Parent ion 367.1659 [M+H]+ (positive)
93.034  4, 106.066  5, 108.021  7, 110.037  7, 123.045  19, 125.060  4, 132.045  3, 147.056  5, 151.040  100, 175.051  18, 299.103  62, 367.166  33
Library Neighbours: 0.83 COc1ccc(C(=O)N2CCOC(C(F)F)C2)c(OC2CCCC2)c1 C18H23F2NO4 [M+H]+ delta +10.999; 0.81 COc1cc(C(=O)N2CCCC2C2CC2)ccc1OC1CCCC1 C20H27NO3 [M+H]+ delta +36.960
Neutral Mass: 366.1580
Formula: C21H22N2O4
Precursor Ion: C21H23N2O4+
Fragments: 299.103 C16H15N2O4+; 175.051 C9H7N2O2+; 151.040 C8H7O3+; 147.056 C8H7N2O+; 125.060 C7H9O2+; 123.045 C7H7O2+; 106.066 C7H8N+; 93.034 C6H5O+
Smiles: COc1cc(C(=O)Nc2ccc3c(c2)C(=O)NC3)ccc1OC1CCCC1
Instrument: Bruker timsTOF Pro 2
Collision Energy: stepped 20/40/60 eV
Ccs: 202.7
